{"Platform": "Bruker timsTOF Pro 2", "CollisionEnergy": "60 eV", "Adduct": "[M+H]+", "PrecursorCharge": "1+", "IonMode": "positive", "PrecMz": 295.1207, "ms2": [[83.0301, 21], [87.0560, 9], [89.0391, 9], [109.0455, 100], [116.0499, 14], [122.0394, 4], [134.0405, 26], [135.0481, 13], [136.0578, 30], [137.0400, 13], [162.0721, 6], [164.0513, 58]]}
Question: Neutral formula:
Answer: C13H15FN4O3
Question: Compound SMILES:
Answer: Cc1c(F)cc(C(N)=O)cc1NCC(=O)N1CCNC1=O
